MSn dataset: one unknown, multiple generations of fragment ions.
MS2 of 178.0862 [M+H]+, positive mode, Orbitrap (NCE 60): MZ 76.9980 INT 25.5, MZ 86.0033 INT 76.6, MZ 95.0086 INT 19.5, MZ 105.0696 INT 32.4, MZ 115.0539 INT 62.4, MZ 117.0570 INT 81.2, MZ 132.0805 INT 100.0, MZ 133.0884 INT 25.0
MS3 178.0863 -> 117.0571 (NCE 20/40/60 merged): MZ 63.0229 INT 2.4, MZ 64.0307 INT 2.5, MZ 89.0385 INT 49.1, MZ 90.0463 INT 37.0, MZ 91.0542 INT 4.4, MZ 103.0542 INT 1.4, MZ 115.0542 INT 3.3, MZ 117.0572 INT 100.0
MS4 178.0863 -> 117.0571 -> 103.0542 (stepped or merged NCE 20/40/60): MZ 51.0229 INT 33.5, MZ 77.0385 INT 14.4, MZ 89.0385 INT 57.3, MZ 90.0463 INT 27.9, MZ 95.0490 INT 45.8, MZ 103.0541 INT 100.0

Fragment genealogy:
C10H12NO2+ -(C2H5O2)-> C8H7N+ -(N)-> C8H7+
Q: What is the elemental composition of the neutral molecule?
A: C10H11NO2
Q: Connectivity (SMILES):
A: O=C(O)Cc1ccc2c(c1)NCC2
